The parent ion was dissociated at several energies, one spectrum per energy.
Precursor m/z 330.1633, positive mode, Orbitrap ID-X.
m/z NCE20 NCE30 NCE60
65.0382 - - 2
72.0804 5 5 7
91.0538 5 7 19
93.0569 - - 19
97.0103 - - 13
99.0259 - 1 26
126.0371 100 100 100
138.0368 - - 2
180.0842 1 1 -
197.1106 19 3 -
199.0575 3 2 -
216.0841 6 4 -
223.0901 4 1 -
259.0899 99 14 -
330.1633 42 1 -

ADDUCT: [M+H]+
FRAGMENTS: 259.0899 C14H15N2OS+; 197.1106 C10H17N2S+; 126.0371 C6H8NS+; 99.0259 C5H7S+; 97.0103 C5H5S+; 93.0569 C6H7N+; 91.0538 C7H7+
FORMULA: C18H23N3OS
SMILES: O=C(NCc1ccccc1)NCC(c1ccsc1)N1CCCC1
